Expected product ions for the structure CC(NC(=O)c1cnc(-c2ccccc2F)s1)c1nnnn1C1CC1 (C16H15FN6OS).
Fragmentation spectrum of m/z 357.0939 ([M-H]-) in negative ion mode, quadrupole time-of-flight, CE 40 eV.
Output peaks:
short, below 5%: m/z 97.0398 123.0564
medium, 5-30%: m/z 81.0464 150.0672
tall, above 30% of base peak: m/z 178.0133
CCS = 185.0
